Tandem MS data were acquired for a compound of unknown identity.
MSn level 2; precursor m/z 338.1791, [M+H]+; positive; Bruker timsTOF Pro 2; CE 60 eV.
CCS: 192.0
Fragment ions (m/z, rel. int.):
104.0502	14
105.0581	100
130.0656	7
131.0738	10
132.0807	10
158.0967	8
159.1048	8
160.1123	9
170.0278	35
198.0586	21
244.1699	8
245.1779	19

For [M+H]+ the neutral molecule weighs 338.1791 - 1.0073 = 337.1718.
31 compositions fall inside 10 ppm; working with C18H27NO3S (+2.0 ppm; RDBE 6).
Fragment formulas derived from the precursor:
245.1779 C16H23NO+, loss of C2H5O2S
198.0586 C9H12NO2S+, loss of C9H16O
170.0278 C7H8NO2S+, loss of C11H20O
160.1123 C11H14N+, loss of C7H14O3S
158.0967 C11H12N+, loss of C7H16O3S
132.0807 C9H10N+, loss of C9H18O3S
131.0738 C9H9N+, loss of C9H19O3S
105.0581 C7H7N+, loss of C11H21O3S
104.0502 C7H6N+, loss of C11H22O3S
Q: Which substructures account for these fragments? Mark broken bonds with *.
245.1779 *c1ccc(N2CCC(C3CCOCC3)CC2)cc1
160.1123 *c1ccc(N2CCC(*)CC2)cc1
158.0967 *c1ccc(N2CCC(*)CC2)cc1
Result: 1-[4-(ethanesulfonyl)phenyl]-4-(oxan-4-yl)piperidine | C18H27NO3S | CCS(=O)(=O)c1ccc(N2CCC(C3CCOCC3)CC2)cc1
